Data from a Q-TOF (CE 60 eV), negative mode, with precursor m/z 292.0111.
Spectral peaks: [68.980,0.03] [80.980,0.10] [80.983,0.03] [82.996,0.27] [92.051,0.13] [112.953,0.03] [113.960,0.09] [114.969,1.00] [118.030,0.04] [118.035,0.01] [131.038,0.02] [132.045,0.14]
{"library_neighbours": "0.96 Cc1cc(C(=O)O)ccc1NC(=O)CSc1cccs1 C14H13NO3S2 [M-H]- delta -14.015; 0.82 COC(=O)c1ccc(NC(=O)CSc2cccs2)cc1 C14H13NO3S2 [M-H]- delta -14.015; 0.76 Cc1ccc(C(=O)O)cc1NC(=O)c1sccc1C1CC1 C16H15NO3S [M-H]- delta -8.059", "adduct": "[M-H]-", "candidate_formulas": "C13H11NO3S2 (+1.2 ppm), C7H14Cl2FN3O2S (+5.4 ppm), C11H8N3O5P (-6.1 ppm), C7H13F2NO5S2 (-6.6 ppm), C9H11NO8S (-7.4 ppm); 55 CHNOPSFCl formulas within 10 ppm", "formula": "C13H11NO3S2", "fragments": "132.045 C8H6NO-; 114.969 C4H3S2-; 92.051 C6H6N-; 82.996 C4H3S-; 80.980 C4HS-", "groups": "carboxylic acid; amide; thioether; benzene ring; thiophene", "smiles": "O=C(CSc1cccs1)Nc1ccc(C(=O)O)cc1", "name": "4-[2-(thiophen-2-ylsulfanyl)acetamido]benzoic acid"}
